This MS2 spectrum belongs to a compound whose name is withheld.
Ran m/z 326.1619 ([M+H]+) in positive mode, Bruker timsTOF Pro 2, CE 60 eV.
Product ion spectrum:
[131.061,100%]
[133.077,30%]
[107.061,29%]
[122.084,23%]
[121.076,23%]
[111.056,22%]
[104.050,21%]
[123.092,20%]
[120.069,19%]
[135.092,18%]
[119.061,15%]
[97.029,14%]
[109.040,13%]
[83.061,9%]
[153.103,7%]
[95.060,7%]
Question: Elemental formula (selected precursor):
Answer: C17H20N5O2+
Question: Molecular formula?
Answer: C17H19N5O2
Question: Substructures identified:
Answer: amide; benzene ring; imidazole
Question: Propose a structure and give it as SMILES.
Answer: c12ccccc1[nH]c(CNC(=O)C1CCOC1c1nccn1C)n2
